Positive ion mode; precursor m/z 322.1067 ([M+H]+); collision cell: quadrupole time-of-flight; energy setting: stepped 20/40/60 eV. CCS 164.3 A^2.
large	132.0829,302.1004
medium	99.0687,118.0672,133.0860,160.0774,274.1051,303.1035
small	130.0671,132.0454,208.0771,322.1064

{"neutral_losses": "FH (hydrogen fluoride) to 302.1004", "formula": "C14H15F4NO3", "groups": "amide; benzene ring; morpholine; trifluoromethyl", "smiles": "O=C(COc1ccccc1C(F)(F)F)N1CCOC(CF)C1"}
